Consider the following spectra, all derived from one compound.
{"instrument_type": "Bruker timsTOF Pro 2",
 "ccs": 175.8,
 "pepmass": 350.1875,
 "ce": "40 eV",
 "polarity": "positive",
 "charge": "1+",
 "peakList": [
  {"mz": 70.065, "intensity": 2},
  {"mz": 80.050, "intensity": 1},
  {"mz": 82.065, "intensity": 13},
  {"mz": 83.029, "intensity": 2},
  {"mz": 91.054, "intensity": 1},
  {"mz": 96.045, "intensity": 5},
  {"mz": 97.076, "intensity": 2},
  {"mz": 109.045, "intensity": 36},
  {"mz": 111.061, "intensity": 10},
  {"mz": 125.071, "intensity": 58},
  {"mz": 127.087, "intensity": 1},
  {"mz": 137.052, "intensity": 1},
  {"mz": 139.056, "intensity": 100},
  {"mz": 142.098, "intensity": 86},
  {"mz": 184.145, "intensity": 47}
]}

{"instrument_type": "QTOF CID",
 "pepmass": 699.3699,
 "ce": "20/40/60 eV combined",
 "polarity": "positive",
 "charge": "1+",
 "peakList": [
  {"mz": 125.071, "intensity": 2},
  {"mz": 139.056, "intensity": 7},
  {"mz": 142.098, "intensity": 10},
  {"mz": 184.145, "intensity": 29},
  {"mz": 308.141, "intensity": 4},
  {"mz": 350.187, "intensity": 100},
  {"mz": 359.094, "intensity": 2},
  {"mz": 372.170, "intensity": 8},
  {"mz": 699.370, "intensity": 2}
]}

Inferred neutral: 349.1802 from 350.1875 as [M+H]+, 349.1813 from 699.3699 as [2M+H]+
1. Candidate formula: C18H24FN3O3
2. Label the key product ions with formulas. from the [M+H]+ precursor, 184.145 C9H18N3O+, 142.098 C6H12N3O+, 139.056 C8H8FO+, 125.071 C6H9N2O+, 109.045 C7H6F+
3. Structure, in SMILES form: COc1ccc(F)cc1CC(=O)N1CCC2C(C1)NC(=O)N2C(C)C
